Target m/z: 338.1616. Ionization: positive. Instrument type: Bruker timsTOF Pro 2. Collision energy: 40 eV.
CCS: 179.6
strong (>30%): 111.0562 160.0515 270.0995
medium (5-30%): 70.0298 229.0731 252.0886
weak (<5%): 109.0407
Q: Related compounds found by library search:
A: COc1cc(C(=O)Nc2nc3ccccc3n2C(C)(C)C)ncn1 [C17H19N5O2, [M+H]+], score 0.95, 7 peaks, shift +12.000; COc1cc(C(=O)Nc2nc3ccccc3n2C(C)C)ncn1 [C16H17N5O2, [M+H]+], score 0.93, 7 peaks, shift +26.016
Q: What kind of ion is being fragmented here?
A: [M+H]+
Q: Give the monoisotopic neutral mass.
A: 337.1539
Q: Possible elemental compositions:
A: C18H19N5O2 (+1.3 ppm), C16H24N3O3P (-3.6 ppm), C11H24FN7S2 (+7.3 ppm); 38 CHNOPSFCl formulas within 10 ppm
Q: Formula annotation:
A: C18H19N5O2
Q: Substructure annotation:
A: amide; methoxy; benzene ring; imidazole; pyrimidine
Q: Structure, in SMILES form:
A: c1cccc2nc(NC(=O)c3cc(OC)ncn3)n(C3CCCC3)c12
